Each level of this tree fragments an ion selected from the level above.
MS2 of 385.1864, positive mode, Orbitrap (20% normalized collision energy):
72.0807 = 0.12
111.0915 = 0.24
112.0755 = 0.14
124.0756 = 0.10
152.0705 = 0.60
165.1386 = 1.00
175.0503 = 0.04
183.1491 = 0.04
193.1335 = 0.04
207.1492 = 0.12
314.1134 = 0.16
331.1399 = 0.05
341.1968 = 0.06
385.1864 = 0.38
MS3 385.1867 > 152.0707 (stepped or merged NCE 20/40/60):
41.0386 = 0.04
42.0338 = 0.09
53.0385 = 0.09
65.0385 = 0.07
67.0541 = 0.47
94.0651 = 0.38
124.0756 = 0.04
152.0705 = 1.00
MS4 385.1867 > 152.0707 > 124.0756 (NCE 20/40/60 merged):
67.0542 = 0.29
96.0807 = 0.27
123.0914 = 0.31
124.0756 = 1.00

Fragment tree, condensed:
C20H25N4O4+ -(C12H15N3O2)-> C8H10NO2+ -(CO)-> C7H10NO+
Adduct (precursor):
[M+H]+
Identify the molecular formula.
C20H24N4O4
SMILES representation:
C(C(=O)N1CCCC(C(=O)NCC2CC2)C1)n1nc(-c2ccccc2)oc1=O
